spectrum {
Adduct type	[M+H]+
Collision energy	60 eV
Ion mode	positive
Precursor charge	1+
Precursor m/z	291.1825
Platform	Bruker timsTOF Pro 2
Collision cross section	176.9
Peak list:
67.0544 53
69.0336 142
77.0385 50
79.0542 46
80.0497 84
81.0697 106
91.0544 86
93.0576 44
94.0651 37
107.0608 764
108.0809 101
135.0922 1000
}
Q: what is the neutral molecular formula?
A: C15H22N4O2
Q: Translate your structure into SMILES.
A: CC1CC(=O)NC(C(=O)NCc2[nH]nc3c2CCCC3)C1
Q: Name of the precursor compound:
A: (2S,4S)-4-methyl-6-oxo-N-[(4,5,6,7-tetrahydro-2H-indazol-3-yl)methyl]piperidine-2-carboxamide
